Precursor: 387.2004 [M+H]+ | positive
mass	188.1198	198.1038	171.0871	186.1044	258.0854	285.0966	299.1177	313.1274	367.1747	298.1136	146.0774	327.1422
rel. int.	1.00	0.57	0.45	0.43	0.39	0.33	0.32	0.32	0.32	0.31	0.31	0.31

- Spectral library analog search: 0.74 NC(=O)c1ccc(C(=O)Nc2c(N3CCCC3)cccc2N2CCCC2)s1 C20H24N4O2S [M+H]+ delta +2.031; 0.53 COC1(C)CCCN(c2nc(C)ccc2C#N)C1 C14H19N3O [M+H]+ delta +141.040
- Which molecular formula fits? C21H24F2N4O
- What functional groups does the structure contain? amide; aniline nitrogen; benzene ring; pyridine; pyrrolidine
- What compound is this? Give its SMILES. C1CCN(c2cccc(N3CCCC3)c2NC(=O)c2ccc(C(F)F)nc2)C1
- Record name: N-[2,6-bis(pyrrolidin-1-yl)phenyl]-6-(difluoromethyl)pyridine-3-carboxamide
- Which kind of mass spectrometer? Bruker timsTOF Pro 2
- Collision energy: 60 eV
- Collision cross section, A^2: 193.2
